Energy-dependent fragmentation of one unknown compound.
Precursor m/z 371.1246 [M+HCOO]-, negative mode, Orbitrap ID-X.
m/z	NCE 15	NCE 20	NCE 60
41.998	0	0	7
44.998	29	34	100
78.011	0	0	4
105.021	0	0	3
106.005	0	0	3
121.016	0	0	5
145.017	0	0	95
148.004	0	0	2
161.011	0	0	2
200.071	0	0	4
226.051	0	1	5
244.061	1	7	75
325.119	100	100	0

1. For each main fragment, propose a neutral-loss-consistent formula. 325.119 C18H17N2O4-, 145.017 C8H3NO2-
2. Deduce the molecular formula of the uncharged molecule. C18H18N2O4
3. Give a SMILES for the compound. O=C1c2cc(C(=O)NCC(C)C)ccc2C(=O)N1Cc1ccco1
4. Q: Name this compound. 2-(2-furylmethyl)-N-isobutyl-1,3-dioxo-5-isoindolinecarboxamide
